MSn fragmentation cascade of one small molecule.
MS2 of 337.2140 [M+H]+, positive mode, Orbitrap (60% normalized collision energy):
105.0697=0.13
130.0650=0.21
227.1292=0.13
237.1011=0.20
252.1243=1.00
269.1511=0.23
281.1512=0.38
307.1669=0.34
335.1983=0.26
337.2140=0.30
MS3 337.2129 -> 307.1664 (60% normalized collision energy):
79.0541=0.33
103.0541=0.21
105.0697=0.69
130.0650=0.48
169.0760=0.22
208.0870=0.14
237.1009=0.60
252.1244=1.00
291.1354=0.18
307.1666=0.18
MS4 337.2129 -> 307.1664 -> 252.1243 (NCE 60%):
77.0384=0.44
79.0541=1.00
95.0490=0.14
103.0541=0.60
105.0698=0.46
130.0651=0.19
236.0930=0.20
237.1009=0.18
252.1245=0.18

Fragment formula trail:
C19H25N6+ -(C2H6)-> C17H19N6+ -(C3H5N)-> C14H14N5+
1. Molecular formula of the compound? C19H24N6
2. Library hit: N-(2,4-dimethylphenyl)-1-methyl-6-(piperidin-1-yl)-1H-pyrazolo[3,4-d]pyrimidin-4-amine
3. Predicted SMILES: Cc1ccc(Nc2nc(N3CCCCC3)nc3c2cnn3C)c(C)c1
